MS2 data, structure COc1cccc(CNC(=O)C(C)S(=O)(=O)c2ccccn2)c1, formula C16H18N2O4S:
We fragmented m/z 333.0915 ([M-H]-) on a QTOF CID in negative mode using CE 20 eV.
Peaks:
strong (>30%): 213.104
medium (5-30%): 106.067 [C7H8N-] 269.130 333.092 [C16H17N2O4S-]
CCS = 175.9
